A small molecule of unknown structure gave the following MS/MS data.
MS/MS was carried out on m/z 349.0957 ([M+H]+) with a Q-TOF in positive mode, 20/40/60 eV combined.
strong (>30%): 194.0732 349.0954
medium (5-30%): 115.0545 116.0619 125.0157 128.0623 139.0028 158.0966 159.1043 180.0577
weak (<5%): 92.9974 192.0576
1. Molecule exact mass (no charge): 348.0877
2. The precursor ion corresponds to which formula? C17H18ClN2O4+
3. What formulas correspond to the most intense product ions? 194.0732 C11H13ClN+; 180.0577 C10H11ClN+; 139.0028 C6H3O4+
4. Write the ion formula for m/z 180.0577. C10H11ClN+
5. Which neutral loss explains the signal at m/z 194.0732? C6H5NO4
6. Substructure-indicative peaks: 125.0157 = chlorobenzyl
7. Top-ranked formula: C17H17ClN2O4
8. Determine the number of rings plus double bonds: 10
9. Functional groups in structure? carboxylic acid, amide, tertiary amine, benzene ring, pyrrolidine, furan, aryl chloride
10. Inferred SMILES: CN1CCC(NC(=O)c2cc(C(=O)O)co2)C1c1ccc(Cl)cc1
